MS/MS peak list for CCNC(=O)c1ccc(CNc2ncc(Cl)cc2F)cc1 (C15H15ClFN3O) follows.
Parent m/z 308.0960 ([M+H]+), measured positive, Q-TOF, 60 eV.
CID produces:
mass=77.0392;height=86
mass=79.0547;height=62
mass=94.0659;height=39
mass=106.0655;height=999
mass=111.9955;height=21
mass=129.9857;height=66
mass=159.0124;height=40
CCS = 169.6
